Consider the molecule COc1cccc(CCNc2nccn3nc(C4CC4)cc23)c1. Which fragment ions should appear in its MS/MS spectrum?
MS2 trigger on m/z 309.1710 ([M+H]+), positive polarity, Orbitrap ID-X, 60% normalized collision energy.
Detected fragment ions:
79.0538 314 C6H7+
95.0487 55 C6H7O+
103.0538 245 C8H7+
105.0695 999 C8H9+
120.0564 183
135.0801 699 C9H11O+
175.0978 70 C9H11N4+
187.0978 62 C10H11N4+
